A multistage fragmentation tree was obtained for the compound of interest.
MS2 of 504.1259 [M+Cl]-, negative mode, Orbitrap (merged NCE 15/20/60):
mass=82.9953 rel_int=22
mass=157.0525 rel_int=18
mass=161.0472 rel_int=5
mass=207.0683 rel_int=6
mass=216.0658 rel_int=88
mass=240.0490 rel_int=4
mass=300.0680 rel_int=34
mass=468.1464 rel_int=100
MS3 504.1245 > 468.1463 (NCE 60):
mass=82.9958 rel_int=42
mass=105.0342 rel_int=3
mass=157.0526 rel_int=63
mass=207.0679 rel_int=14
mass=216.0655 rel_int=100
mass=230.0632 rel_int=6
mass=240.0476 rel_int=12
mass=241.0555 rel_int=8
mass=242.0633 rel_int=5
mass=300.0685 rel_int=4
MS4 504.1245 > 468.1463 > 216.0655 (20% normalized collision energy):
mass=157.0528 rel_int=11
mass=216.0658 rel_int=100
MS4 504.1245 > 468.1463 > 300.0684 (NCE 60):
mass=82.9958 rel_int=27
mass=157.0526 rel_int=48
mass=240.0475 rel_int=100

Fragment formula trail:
C25H27ClNO6S- -(ClH)-> C25H26NO6S- -(C13H16O3S)-> C12H10NO3-
C25H27ClNO6S- -(ClH)-> C25H26NO6S- -(C9H12O3)-> C16H14NO3S-
Molecular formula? C25H27NO6S. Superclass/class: Quinolines and derivatives / Phenylquinolines. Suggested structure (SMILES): COC(=O)C1=C(C)NC2=C(C(=O)CC(c3cccs3)C2)C1c1ccc(OC)c(OC)c1OC.
